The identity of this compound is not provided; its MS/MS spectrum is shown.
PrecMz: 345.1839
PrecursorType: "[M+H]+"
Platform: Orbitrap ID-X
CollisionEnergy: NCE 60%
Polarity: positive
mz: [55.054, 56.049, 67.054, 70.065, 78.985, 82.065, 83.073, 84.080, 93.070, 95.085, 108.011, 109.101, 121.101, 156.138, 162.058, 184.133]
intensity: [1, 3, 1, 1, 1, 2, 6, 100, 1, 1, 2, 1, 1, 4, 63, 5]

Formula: C16H28N2O4S
Groups: amide; sulfonamide; piperidine; pyrrolidine
Smiles: C1CN(C(=O)C2CCCCN2S(C)(=O)=O)CC1C1CCOCC1
